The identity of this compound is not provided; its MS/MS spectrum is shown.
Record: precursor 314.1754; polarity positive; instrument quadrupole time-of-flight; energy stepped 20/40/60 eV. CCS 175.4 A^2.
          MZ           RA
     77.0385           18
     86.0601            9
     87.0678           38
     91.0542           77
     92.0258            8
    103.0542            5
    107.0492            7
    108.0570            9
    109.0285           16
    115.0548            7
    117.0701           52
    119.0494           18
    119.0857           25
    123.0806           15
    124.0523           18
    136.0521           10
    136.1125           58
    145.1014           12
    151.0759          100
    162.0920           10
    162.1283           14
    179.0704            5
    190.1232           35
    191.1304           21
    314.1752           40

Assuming [M+H]+, what neutral mass results? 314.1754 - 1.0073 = 313.1681 Da.
There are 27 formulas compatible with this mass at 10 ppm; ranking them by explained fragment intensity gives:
C19H23NO3 +1.1 ppm, 100%
C13H24N5O2P +4.3 ppm, 100%
C16H24FNO4 -2.6 ppm, 99%
Tied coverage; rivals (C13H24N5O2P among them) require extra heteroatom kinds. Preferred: C19H23NO3, +1.1 ppm, RDBE 9.
MS2 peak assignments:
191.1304 C12H17NO+, loss of C7H7O2
190.1232 C12H16NO+, loss of C7H8O2
151.0759 C9H11O2+, loss of C10H13NO
136.1125 C9H14N+, loss of C10H10O3
124.0523 C7H8O2+, loss of C12H16NO
119.0857 C9H11+, loss of C10H13NO3
117.0701 C9H9+, loss of C10H15NO3
91.0542 C7H7+, loss of C12H17NO3; benzyl/tropylium
87.0678 C4H9NO+, loss of C15H15O2
Q: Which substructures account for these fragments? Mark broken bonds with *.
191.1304 *C(C)C(=O)NCCCc1ccccc1
190.1232 *C(C)C(=O)NCCCc1ccccc1
151.0759 *C(C)Oc1ccc(OC)cc1
136.1125 *NCCCc1ccccc1
Solution: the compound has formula C19H23NO3 and SMILES c1ccccc1CCCNC(=O)C(C)Oc1ccc(OC)cc1.
